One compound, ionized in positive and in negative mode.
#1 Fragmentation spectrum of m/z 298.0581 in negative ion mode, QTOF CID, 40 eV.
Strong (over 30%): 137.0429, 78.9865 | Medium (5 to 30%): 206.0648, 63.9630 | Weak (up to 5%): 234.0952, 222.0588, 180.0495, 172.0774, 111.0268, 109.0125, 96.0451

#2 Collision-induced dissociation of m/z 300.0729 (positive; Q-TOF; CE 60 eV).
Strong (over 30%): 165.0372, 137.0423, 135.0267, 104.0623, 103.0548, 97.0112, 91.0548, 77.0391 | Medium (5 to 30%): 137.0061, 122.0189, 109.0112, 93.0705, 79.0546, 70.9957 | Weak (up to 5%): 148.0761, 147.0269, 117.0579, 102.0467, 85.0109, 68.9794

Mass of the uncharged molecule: 299.0654 from 298.0581 as [M-H]-; 299.0656 from 300.0729 as [M+H]+.
Based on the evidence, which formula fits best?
C13H17NO3S2
Interpreted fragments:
from the [M-H]- precursor, 206.0648 C11H12NOS-; 180.0495 C9H10NOS-; 137.0429 C8H9S-; 78.9865 CH3O2S-; 63.9630 O2S-
Which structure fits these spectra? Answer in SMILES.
O=C(NC1CCS(=O)(=O)C1)c1csc2c1CCCC2
Chemical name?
N-(1,1-dioxo-1lambda6-thiolan-3-yl)-4,5,6,7-tetrahydro-1-benzothiophene-3-carboxamide
